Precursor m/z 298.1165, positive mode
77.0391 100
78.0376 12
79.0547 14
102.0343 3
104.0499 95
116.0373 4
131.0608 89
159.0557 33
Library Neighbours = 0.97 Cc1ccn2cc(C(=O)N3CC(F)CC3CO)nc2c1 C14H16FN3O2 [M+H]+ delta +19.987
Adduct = [M+H]+
Neutral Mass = 297.1089
Candidate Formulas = C10H20ClN3O5 (+0.3 ppm), C9H20FN5OS2 (-0.4 ppm), C9H20N3O6P (+0.8 ppm), C14H14F3N3O (+1.1 ppm); 31 CHNOPSFCl formulas within 10 ppm
Formula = C14H14F3N3O
Fragments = 159.0557 C9H7N2O+, 131.0608 C8H7N2+, 116.0373 C7H4N2+
Groups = amide; pyridine; imidazole; trifluoromethyl
Smiles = Cc1ccn2cc(C(=O)N(CC(F)(F)F)C3CC3)nc2c1
Name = N-cyclopropyl-7-methyl-N-(2,2,2-trifluoroethyl)imidazo[1,2-a]pyridine-2-carboxamide
Instrument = Bruker timsTOF Pro 2
Collision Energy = 60 eV
Ccs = 164.3
